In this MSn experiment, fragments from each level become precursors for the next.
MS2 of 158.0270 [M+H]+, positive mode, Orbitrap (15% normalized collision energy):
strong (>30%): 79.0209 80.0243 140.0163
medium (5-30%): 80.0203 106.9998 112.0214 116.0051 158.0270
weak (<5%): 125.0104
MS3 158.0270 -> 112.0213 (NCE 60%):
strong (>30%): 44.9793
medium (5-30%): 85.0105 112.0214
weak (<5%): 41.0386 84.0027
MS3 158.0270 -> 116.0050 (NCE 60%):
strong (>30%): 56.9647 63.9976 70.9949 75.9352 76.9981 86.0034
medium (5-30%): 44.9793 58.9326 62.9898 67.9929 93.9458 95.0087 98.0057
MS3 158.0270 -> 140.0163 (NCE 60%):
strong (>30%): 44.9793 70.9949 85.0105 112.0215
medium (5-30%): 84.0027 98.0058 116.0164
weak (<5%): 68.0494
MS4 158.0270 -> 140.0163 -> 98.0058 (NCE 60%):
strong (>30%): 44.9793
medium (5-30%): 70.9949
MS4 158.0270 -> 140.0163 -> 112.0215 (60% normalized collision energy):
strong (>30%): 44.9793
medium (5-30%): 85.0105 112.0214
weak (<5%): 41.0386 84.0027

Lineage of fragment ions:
C6H8NO2S+ -(CH2O2)-> C5H6NS+
C6H8NO2S+ -(H2O)-> C6H6NOS+ -(C2H2O)-> C4H4NS+
C6H8NO2S+ -(H2O)-> C6H6NOS+ -(CO)-> C5H6NS+
Formula	C6H7NO2S
Smiles	O=C(O)CCc1cscn1
